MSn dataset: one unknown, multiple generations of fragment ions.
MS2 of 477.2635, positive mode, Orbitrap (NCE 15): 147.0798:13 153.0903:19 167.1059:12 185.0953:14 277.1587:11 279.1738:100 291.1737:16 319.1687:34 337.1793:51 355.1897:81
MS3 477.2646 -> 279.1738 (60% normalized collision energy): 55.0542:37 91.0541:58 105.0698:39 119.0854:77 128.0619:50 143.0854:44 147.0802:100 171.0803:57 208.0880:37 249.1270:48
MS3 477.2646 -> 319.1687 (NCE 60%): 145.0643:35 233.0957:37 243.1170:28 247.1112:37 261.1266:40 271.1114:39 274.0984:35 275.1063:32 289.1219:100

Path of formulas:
C27H38FO6+ -(C5H15FO4)-> C22H23O2+
Anyone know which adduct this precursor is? [M+H]+
Anyone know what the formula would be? C27H37FO6
Can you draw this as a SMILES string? CCCCC(=O)OC1(C(=O)CO)C(C)CC2C3CCC4=CC(=O)C=CC4(C)C3(F)C(O)CC21C
Assigned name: Betamethasone valerate
